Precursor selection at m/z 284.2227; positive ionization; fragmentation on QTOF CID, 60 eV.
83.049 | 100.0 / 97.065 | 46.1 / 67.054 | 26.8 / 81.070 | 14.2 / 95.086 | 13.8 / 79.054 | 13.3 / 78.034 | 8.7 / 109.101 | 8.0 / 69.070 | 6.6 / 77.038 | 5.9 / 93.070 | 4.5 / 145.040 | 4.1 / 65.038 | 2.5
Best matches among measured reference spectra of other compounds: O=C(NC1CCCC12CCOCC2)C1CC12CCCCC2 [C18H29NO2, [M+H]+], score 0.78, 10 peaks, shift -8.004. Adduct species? [M+H]+. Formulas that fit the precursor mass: C16H29NO3 (+2.4 ppm), C14H26FN5 (-6.4 ppm), C9H26FN7O2 (+7.8 ppm). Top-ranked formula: C16H29NO3. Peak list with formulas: 97.065 C6H9O+; 95.086 C7H11+; 83.049 C5H7O+; 81.070 C6H9+; 67.054 C5H7+. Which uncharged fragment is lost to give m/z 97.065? C10H21NO2. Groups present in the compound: amide; alcohol. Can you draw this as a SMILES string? CC(C(=O)NCC1(C)CCCCC1O)C1CCOCC1. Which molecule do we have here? N-[(2-hydroxy-1-methylcyclohexyl)methyl]-2-(oxan-4-yl)propanamide.
